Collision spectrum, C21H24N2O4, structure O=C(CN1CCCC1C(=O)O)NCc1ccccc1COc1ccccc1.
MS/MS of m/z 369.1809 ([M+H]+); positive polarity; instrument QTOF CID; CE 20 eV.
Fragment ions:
mass	Relative	annotation
275.1396	1000	C15H19N2O3+
128.0710	943	C6H10NO2+
369.1814	523	C21H25N2O4+
323.1761	342	C20H23N2O2+
229.1340	293	C14H17N2O+
247.1445	93	C14H19N2O2+
214.1227	80	C14H16NO+
120.0812	67	C8H10N+
